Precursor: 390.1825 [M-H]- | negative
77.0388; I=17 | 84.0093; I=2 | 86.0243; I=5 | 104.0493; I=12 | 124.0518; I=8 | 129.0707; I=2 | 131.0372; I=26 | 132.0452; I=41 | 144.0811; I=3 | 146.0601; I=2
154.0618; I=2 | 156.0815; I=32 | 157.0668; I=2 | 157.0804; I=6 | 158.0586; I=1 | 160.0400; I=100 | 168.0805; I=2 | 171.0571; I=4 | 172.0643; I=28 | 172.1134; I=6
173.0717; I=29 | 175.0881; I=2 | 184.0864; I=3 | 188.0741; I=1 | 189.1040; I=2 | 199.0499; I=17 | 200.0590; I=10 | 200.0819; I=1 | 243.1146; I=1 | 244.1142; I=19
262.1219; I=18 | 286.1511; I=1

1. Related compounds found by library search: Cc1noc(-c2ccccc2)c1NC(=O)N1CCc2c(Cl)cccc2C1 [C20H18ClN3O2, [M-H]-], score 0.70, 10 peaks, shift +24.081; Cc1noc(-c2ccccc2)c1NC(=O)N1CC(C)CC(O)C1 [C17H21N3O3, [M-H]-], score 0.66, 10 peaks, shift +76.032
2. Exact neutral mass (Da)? 391.1896
3. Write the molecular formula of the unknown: C23H25N3O3
4. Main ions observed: 173.0717 C10H9N2O-; 172.0643 C10H8N2O-; 156.0815 C11H10N-
5. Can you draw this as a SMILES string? Cc1noc(-c2ccccc2)c1NC(=O)N(CCO)C1CCCc2ccccc21
6. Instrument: Bruker timsTOF Pro 2
7. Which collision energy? 40 eV
8. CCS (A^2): 208.8
